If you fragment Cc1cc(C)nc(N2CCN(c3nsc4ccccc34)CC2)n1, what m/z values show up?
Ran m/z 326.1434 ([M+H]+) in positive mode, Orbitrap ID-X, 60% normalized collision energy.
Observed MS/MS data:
150.102 / 100% C8H12N3+
177.048 / 59% C9H9N2S+
136.021 / 12% C7H6NS+
125.071 / 8%
123.091 / 6%
176.118 / 6% C10H14N3+
150.037 / 6%
109.010 / 5%
109.076 / 4% C6H9N2+
108.080 / 4%
107.060 / 3% C6H7N2+
152.016 / 3%
82.065 / 2%
160.021 / 2% C9H6NS+
42.034 / 2% C2H4N+
